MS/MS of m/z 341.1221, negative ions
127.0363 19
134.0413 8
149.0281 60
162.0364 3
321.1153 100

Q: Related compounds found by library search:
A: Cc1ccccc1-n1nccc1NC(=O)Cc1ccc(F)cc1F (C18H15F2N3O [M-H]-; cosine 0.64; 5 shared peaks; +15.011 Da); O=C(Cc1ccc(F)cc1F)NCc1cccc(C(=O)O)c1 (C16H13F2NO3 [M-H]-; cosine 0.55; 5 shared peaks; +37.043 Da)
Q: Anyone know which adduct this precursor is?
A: [M-H]-
Q: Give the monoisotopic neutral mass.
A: 342.1292
Q: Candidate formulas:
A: C18H16F2N4O (+0.5 ppm), C14H21F3O6 (+1.0 ppm), C20H22O3S (+1.2 ppm), C10H23FN6O2S2 (-4.1 ppm); 35 CHNOPSFCl formulas within 5 ppm
Q: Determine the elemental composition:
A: C18H16F2N4O
Q: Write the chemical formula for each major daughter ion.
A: 321.1153 C18H14FN4O-; 134.0413 C8H5FN-; 127.0363 C7H5F2-
Q: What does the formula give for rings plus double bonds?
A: 12
Q: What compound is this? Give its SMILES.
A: Cn1cc(-c2cc(CNC(=O)Cc3ccc(F)cc3F)ccn2)cn1
Q: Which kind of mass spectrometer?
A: Orbitrap ID-X
Q: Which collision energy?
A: NCE 15/20/60 merged
